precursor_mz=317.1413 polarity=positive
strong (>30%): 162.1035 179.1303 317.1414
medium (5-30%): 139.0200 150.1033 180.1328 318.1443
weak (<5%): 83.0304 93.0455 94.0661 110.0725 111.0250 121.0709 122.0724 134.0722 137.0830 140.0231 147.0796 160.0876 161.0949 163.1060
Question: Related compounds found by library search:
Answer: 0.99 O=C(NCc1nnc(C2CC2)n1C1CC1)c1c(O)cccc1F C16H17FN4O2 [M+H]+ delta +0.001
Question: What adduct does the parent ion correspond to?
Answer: [M+H]+
Question: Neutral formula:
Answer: C16H17FN4O2
Question: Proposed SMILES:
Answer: Fc1ccc(C(=O)NCc2nnc(C3CC3)n2C2CC2)c(O)c1
Question: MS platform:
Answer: Bruker timsTOF Pro 2
Question: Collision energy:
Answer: 20/40/60 eV combined
Question: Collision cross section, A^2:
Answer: 176.3
